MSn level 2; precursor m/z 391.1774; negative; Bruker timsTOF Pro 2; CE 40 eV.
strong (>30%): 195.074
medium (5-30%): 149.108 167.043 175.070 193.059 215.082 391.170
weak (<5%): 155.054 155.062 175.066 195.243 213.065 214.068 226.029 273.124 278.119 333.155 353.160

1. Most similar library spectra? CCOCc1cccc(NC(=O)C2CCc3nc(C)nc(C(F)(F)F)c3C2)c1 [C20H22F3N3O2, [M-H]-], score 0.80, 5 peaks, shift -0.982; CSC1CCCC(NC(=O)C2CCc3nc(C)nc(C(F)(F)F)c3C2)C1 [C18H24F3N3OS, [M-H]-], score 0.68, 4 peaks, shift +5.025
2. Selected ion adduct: [M-H]-
3. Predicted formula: C20H23F3N4O
4. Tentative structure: Cc1nc2c(c(C(F)(F)F)n1)CC(C(=O)Nc1cccc(N(C)C)c1C)CC2
